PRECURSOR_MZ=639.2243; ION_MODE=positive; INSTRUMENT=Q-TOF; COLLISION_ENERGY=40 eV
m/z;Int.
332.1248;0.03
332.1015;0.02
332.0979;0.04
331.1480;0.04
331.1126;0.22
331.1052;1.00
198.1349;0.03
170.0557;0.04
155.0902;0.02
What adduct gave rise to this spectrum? [2M+Na]+. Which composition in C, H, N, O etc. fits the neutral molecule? C15H17FN2O4.
